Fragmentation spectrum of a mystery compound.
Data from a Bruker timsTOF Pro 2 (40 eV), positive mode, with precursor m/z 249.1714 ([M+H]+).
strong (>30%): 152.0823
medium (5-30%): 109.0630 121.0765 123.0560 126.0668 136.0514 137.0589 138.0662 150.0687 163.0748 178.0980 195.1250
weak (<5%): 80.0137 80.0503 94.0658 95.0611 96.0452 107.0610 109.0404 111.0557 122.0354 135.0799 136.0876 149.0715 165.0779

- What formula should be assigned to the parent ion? C13H21N4O+
- Lost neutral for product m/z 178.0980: C4H9N
- what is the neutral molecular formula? C13H20N4O
- Proposed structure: COc1ccc(N2CCN(CC3CC3)CC2)nn1
